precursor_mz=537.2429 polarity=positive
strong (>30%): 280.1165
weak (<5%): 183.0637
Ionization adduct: [2M+Na]+
From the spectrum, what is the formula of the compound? C12H19NO5
double_bond_equivalents: 4
Can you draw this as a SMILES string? O=C(O)C1CCCN1C(=O)COCC1CCCO1
Which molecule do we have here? (2R)-1-{2-[(oxolan-2-yl)methoxy]acetyl}pyrrolidine-2-carboxylic acid
Which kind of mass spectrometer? Bruker timsTOF Pro 2
Collision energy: 40 eV
Collision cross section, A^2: 215.6
